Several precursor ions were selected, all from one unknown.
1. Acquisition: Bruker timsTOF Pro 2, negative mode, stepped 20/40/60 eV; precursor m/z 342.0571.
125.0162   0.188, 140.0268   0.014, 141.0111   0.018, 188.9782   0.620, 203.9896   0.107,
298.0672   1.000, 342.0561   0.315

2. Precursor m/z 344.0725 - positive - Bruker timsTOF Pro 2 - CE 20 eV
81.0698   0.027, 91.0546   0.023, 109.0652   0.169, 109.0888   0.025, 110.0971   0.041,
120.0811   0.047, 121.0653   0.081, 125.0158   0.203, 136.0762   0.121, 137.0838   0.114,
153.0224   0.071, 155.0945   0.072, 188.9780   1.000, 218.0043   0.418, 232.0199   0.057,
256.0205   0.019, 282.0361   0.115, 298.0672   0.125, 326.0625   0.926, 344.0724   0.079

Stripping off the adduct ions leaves 343.0644 from 342.0571 as [M-H]-; 343.0652 from 344.0725 as [M+H]+.
{"formula": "C15H18ClNO4S", "fragments": "from the [M-H]- precursor, 298.0672 C14H17ClNO2S-; 203.9896 C7H7ClNO2S-; 188.9782 C7H6ClO2S-; 125.0162 C7H6Cl-", "smiles": "Cc1cc(S(=O)(=O)N2CC(C(=O)O)C(C3CC3)C2)ccc1Cl", "name": "rac-(3R,4R)-1-(4-chloro-3-methylbenzenesulfonyl)-4-cyclopropylpyrrolidine-3-carboxylic acid"}
